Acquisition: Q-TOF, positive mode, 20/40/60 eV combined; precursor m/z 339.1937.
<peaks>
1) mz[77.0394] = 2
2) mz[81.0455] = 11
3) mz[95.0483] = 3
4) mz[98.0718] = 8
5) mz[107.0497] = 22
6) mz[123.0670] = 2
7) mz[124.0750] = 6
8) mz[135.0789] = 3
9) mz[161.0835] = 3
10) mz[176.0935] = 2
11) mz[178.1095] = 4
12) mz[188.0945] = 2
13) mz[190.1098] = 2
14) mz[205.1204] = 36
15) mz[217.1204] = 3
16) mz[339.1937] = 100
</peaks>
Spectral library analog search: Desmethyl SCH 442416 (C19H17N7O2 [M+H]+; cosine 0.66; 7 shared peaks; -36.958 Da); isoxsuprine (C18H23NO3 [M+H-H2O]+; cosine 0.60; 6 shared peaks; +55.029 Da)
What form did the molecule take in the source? [M+H]+
Theoretical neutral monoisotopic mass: 338.1855
Formulas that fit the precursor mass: C18H22N6O (+2.7 ppm), C20H31ClS (+8.6 ppm), C11H27N6O4P (+9.7 ppm); 35 CHNOPSFCl formulas within 10 ppm
Give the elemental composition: C18H22N6O
Interpreted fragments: 205.1204 C9H13N6+; 107.0497 C7H7O+; 81.0455 C4H5N2+
Identify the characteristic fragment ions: 107.0497 = hydroxybenzyl, 77.0394 = phenyl
Q: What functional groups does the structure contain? phenol; benzene ring; pyrazole; pyrimidine
Which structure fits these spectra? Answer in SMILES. Cc1cc(N)n(-c2cc(N(C)C(C)Cc3ccc(O)cc3)ncn2)n1
